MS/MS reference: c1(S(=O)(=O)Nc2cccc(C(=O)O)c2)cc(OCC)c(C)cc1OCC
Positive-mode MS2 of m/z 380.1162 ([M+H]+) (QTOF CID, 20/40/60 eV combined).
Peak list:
92.050  4
95.049  3
120.044  25
123.044  37
124.052  46
151.076  31
152.083  19
179.109  4
180.115  100
199.044  9
276.115  5
CCS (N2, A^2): 197.4
